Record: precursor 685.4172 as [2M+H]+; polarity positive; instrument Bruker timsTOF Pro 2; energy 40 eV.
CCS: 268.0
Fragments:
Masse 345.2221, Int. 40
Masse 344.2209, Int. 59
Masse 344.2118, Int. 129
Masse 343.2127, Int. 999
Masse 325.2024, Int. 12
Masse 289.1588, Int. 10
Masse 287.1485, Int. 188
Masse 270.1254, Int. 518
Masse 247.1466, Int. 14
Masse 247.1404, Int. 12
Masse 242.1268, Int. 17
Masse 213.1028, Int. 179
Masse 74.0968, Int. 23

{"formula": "C19H26N4O2", "groups": "amide, benzene ring, pyrazole", "smiles": "Cc1cc(C)n(Cc2ccc(C(=O)NCC(=O)NC(C)(C)C)cc2)n1"}
